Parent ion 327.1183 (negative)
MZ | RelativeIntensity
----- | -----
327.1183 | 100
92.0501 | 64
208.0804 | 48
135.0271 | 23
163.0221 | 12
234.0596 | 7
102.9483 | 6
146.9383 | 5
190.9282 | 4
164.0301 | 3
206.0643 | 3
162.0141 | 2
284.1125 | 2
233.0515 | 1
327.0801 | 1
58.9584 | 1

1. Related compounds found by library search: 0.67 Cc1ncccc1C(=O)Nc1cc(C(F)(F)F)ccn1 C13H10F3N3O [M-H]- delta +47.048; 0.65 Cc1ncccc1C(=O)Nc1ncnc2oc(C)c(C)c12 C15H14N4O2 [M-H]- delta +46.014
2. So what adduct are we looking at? [M-H]-
3. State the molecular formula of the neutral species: C18H20N2O2S
4. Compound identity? N2,N2-DIMETHYL-N5-PHENYL-4,5,6,7-TETRAHYDRO-1-BENZOTHIOPHENE-2,5-DICARBOXAMIDE
5. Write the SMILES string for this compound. CN(C)C(=O)c1cc2c(s1)CCC(C(=O)Nc1ccccc1)C2
6. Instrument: Orbitrap ID-X
7. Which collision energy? stepped or merged NCE 20/45/60
